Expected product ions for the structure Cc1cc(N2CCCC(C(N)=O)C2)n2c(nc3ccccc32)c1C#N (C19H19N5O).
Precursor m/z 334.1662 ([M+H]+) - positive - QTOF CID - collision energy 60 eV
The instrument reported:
[
235.0988 / 1000,
195.0796 / 479,
208.0866 / 315,
223.0987 / 286,
207.0800 / 284,
196.0866 / 276,
246.0906 / 272,
261.1137 / 253
]
